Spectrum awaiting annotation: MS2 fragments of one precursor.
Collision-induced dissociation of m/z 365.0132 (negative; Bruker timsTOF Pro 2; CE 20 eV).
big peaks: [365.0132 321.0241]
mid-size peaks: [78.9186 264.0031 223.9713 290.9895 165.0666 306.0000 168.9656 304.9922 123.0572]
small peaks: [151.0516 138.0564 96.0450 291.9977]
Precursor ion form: [M-H]-. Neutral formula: C15H15BrN2O4. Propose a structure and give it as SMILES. Cc1noc(C)c1C(=O)N(CC(=O)O)Cc1cccc(Br)c1.
